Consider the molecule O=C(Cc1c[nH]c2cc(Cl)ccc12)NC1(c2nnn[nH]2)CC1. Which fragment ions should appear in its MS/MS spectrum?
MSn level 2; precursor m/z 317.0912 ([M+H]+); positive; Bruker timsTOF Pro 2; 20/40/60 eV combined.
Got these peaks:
strong (>30%): 164.0274 [C9H7ClN+]
medium (5-30%): 126.0785 [C4H8N5+] 128.0505 [C9H6N+] 129.0572 [C9H7N+]
weak (<5%): 101.0393 [C8H5+]
CCS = 173.0
